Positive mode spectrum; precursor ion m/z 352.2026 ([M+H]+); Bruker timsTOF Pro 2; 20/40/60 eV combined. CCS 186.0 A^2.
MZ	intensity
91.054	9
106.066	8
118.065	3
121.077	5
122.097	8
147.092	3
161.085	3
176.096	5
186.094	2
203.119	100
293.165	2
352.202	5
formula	C21H25N3O2
smiles	CC(Nc1ccc(N2CCCC2=O)cc1)C(=O)N(C)Cc1ccccc1
